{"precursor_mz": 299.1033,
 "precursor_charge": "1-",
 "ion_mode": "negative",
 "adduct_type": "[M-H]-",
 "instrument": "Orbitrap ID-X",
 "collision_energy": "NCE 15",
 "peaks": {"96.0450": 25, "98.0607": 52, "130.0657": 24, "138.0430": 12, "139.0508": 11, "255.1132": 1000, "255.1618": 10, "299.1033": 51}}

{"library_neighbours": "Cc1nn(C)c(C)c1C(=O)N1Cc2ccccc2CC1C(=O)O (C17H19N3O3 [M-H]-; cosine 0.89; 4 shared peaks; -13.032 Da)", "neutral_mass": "300.1110", "formula": "C16H16N2O4", "neutral_losses": "CO2 (carbon dioxide) to 255.1132", "smiles": "Cc1noc(C)c1C(=O)NC1(C(=O)O)CCc2ccccc21"}
